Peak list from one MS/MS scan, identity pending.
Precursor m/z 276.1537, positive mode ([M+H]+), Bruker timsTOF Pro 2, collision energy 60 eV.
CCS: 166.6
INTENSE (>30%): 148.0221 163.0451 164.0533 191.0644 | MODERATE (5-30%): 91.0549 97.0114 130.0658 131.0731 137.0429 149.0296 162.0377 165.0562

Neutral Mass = 275.1456
Precursor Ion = C15H22N3S+
Fragments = 191.0644 C10H11N2S+; 164.0533 C9H10NS+; 163.0451 C9H9NS+; 149.0296 C8H7NS+; 148.0221 C8H6NS+
Formula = C15H21N3S
Rdbe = 7
Groups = primary amine, benzene ring, piperidine, thiazole
Smiles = C1CN(c2nc3c(C)cc(C)cc3s2)CCC1(C)N
